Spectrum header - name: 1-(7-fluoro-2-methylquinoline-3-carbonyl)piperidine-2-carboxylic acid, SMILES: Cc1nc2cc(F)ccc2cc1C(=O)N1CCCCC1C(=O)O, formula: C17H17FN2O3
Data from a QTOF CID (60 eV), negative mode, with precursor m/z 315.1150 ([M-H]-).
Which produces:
160.0572 999
172.0579 31
227.0637 71
240.0676 40
240.0724 111
267.0930 31
269.1071 43
271.1224 42
